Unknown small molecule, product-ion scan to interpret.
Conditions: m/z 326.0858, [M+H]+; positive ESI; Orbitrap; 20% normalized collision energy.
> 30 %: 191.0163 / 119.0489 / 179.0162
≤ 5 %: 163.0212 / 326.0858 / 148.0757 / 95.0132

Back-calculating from [M+H]+, 326.0858 - 1.0073 yields a neutral mass of 325.0785 Da.
Of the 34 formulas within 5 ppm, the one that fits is C18H15NO3S (+3.9 ppm, RDBE 12).
With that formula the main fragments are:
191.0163 C10H7O2S+, loss of C8H9NO
179.0162 C9H7O2S+, loss of C9H9NO
119.0489 C8H7O+, loss of C10H9NO2S
It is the C18H15NO3S compound drawn as o1cccc1C(=O)c1ccc(CNC(=O)c2ccccc2C)s1.
